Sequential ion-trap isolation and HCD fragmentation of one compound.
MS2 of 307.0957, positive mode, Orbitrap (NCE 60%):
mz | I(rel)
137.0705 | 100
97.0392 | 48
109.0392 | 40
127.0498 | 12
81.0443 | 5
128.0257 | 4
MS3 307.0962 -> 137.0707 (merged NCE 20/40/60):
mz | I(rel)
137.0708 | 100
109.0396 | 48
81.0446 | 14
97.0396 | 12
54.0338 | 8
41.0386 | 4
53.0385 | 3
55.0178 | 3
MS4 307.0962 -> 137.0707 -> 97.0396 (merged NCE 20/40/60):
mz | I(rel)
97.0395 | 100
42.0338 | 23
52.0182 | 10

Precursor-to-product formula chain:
C14H16ClN4O2+ -(C7H7ClN2O)-> C7H9N2O+ -(C3H4)-> C4H5N2O+
How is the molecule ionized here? [M+H]+. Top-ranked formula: C14H15ClN4O2. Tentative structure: O=C(NCCCn1ncccc1=O)Nc1ccc(Cl)cc1.
